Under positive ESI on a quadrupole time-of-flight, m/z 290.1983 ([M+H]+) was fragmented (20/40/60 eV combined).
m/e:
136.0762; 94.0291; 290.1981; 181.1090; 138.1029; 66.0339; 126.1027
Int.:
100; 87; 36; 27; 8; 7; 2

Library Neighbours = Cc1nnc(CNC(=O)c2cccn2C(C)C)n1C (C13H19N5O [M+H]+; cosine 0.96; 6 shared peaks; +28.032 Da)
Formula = C15H23N5O
Fragments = 181.1090 C8H13N4O+; 136.0762 C8H10NO+; 94.0291 C5H4NO+
Smiles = CC(C)c1nnc(CNC(=O)c2cccn2C(C)C)n1C
